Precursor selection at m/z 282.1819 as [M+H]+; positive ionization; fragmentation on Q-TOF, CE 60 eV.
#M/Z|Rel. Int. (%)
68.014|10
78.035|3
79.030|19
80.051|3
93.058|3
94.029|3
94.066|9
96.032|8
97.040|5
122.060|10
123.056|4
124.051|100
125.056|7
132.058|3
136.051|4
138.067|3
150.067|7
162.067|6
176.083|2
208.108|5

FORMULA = C14H23N3O3
SMILES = O(C)CC1CN(c2cc(OCC)ncn2)CC(C)(C)O1
NAME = 4-(6-ethoxypyrimidin-4-yl)-6-(methoxymethyl)-2,2-dimethylmorpholine
